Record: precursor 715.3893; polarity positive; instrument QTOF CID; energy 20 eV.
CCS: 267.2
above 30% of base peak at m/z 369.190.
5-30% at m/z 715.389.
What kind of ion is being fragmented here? [2M+Na]+. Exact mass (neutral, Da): 346.2005. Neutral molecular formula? C18H26N4O3. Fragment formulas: 369.190 C18H26N4NaO3+.
